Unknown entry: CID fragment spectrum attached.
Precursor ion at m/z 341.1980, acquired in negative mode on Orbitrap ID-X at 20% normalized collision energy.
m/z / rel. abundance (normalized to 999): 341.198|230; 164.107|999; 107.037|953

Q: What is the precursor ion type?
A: [M-H]-
Q: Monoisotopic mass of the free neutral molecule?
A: 342.2056
Q: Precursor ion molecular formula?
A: C19H25N4O2-
Q: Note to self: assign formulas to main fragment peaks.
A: 164.107 C10H14NO-
Q: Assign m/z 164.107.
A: C10H14NO-
Q: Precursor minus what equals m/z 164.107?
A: C9H11N3O
Q: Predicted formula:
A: C19H26N4O2
Q: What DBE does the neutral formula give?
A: 9
Q: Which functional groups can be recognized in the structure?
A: urea, benzene ring, pyrazole
Q: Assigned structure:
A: CCCCOc1ccc(NC(=O)NCc2cnn3c2CCCC3)cc1
